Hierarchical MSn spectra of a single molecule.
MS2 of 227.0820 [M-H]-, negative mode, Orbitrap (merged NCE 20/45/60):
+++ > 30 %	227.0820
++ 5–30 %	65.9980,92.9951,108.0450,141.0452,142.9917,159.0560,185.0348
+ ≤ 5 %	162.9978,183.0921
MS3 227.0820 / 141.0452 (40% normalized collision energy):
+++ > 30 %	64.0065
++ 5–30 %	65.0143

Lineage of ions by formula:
C13H11N2O2-, minus C4H6O2 gives C9H5N2-
1. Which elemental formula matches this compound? C13H12N2O2
2. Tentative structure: O=C(O)c1cnn(-c2ccccc2)c1C1CC1
3. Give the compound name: 5-cyclopropyl-1-phenyl-1H-pyrazole-4-carboxylic acid
